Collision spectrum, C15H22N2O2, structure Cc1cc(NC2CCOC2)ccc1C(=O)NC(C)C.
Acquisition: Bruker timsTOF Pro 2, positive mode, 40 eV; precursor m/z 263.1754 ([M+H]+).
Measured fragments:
mass = 71.050 91.055 93.058 106.066 108.081 117.058 119.073 120.081 130.066 131.073 132.081 134.060 144.081 145.089 150.091 160.112 174.092 176.071 203.119 204.102
Rel. Int. = 3 5 5 20 15 9 3 3 3 3 20 43 4 4 8 5 4 11 3 100
annotation = [C4H7O+] [C7H7+] - [C7H8N+] [C7H10N+] [C8H7N+] [C8H9N+] [C8H10N+] [C9H8N+] [C9H9N+] [C9H10N+] [C8H8NO+] [C10H10N+] [C10H11N+] [C9H12NO+] [C11H14N+] [C11H12NO+] [C10H10NO2+] [C12H15N2O+] [C12H14NO2+]
CCS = 169.0
